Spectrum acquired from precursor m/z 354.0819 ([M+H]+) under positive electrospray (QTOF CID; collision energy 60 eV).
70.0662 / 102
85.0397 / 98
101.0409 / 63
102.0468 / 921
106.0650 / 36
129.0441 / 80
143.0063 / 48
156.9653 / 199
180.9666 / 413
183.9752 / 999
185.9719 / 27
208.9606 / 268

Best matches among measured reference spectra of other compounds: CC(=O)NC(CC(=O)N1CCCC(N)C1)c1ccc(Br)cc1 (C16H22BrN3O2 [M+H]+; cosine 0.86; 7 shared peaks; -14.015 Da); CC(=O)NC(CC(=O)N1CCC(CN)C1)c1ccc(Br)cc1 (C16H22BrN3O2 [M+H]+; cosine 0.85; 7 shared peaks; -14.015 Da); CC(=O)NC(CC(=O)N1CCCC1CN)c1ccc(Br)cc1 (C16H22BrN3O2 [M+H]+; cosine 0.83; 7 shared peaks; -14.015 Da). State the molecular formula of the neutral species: C15H20BrN3O2. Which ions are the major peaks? 208.9606 C9H6BrO+; 183.9752 C7H7BrN+; 180.9666 C8H6Br+. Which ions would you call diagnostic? 70.0662 = pyrrolinium (proline/pyrrolidine immonium). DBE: 7. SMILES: CC(=O)NC(CC(=O)N1CCC(N)C1)c1ccc(Br)cc1.
